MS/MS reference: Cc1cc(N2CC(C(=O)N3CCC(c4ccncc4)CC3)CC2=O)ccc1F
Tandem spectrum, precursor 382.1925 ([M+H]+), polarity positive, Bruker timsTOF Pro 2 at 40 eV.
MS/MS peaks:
109.046; 3 "C7H6F+" / 138.072; 100 "C8H9FN+" / 163.124; 4 / 192.083; 2 "C11H11FNO+" / 217.134; 59 / 245.130; 27 "C14H17N2O2+"
Collision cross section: 188.2
